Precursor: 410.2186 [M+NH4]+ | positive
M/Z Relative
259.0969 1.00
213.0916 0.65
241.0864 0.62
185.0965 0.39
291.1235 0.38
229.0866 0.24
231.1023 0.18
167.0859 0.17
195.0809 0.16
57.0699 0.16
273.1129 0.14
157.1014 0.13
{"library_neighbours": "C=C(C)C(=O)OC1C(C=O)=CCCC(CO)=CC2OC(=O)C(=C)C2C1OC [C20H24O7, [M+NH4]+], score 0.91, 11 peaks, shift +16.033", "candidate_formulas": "C16H29ClF4N2O2 (-1.5 ppm), C19H25FN4O4 (-3.1 ppm), C21H28O7 (+3.2 ppm); 46 CHNOPSFCl formulas within 5 ppm", "formula": "C21H28O7", "precursor_ion": "C21H32NO7+", "np_class": "Terpenoids; Sesquiterpenoids; Germacrane sesquiterpenoids", "smiles": "C=C1C(=O)OC2C=C(CO)CCC=C(C=O)C(OC)C(OC(=O)C(C)CC)C12", "main_family": "Asteraceae", "instrument": "Orbitrap ID-X", "collision_energy": "NCE 20%"}
